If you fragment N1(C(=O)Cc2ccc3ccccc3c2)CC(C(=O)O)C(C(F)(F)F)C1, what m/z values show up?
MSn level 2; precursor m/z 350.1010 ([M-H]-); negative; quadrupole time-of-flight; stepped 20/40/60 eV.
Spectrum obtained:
114.035 7
118.047 4 C5H6F2N-
141.070 6 C11H9-
142.031 8 C6H5FNO2-
162.037 11 C6H6F2NO2-
166.066 23 C12H8N-
182.044 100 C6H7F3NO2-
350.100 14 C18H15F3NO3-
CCS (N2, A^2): 190.2
